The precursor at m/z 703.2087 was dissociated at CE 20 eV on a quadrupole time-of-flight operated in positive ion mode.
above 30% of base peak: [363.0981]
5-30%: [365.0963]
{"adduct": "[2M+Na]+", "formula": "C18H17ClN4O"}
